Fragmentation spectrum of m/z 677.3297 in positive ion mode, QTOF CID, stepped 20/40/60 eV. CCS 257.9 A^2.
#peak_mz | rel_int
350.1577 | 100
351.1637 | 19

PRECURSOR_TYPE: [2M+Na]+
neutral_monoisotopic_mass: 327.1695
Based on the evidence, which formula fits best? C17H21N5O2
